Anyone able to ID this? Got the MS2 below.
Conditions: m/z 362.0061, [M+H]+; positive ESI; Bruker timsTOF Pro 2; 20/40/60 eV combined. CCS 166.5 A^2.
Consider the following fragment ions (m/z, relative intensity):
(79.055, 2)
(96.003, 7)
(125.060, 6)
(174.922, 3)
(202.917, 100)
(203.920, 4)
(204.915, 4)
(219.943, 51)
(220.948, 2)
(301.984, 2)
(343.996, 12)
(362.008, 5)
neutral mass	360.9983
formula	C13H16BrNO4S
smiles	c1sc(C(=O)NC2(CC(=O)O)CCOCC2)c(Br)c1C
